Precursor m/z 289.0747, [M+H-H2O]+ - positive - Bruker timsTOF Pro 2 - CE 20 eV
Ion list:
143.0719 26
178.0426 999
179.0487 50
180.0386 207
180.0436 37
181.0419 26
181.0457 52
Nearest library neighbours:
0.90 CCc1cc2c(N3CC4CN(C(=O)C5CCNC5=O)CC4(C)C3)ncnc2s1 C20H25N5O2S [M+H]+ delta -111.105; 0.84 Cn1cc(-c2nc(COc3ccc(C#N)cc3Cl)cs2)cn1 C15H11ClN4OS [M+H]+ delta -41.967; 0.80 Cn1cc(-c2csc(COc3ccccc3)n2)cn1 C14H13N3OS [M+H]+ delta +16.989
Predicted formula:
C15H15ClN2O3
Which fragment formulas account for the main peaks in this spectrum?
178.0426 C10H9ClN+
Structural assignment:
O=C(O)C1CC1C(=O)NCCc1c[nH]c2ccc(Cl)cc12
